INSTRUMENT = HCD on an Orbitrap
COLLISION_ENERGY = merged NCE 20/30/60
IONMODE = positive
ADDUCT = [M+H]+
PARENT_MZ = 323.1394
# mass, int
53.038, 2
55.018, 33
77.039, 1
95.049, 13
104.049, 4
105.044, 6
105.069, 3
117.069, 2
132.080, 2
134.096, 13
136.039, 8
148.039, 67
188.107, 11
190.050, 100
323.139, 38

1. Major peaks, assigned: 190.050 C10H8NO3+; 148.039 C8H6NO2+; 134.096 C9H12N+; 95.049 C6H7O+; 55.018 C3H3O+
2. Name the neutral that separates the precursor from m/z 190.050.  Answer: C9H11N
3. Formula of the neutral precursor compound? C19H18N2O3
4. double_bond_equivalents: 12
5. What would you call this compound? 3-(3-(3,4-dihydroisoquinolin-2(1H)-yl)-3-oxopropyl)benzo[d]oxazol-2(3H)-one
6. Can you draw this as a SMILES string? O=C(CCn1c(=O)oc2ccccc21)N1CCc2ccccc2C1
